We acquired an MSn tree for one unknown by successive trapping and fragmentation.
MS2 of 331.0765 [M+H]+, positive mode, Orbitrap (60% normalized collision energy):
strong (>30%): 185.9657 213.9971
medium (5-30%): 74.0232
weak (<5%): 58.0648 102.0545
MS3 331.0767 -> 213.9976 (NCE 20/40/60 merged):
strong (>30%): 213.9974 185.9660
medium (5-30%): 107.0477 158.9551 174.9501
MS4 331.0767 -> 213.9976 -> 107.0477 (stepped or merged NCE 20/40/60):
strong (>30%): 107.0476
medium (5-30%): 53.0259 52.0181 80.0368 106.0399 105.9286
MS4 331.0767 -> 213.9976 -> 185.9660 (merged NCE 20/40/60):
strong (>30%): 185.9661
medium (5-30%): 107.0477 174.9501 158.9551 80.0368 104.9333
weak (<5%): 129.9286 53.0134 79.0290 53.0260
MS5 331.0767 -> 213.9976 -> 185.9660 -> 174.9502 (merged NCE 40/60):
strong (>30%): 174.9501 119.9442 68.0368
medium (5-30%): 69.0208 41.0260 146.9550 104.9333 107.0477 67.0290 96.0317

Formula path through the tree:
C12H20BrN4O2+ -(C5H11NO2)-> C7H9BrN3+ -(C2H4Br)-> C5H5N3+
C12H20BrN4O2+ -(C5H11NO2)-> C7H9BrN3+ -(C2H4)-> C5H5BrN3+
Question: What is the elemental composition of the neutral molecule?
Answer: C12H19BrN4O2
Question: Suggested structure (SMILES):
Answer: CC(C)(C)OC(=O)NCCCNc1ncc(Br)cn1
